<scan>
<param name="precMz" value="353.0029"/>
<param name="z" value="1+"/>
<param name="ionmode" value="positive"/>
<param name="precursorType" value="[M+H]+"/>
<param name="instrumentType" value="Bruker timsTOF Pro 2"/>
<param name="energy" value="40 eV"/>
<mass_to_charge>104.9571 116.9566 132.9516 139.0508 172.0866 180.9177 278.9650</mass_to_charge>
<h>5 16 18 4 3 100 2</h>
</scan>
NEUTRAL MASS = 351.9954
FORMULA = C11H13ClN2O5S2
RDBE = 6
GROUPS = ester, lactam, methoxy, sulfonamide, piperazine, thiophene, aryl chloride
NAME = methyl 2-{1-[(5-chlorothiophen-2-yl)sulfonyl]-3-oxopiperazin-2-yl}acetate
SMILES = C1CNC(=O)C(CC(=O)OC)N1S(=O)(=O)c1ccc(Cl)s1
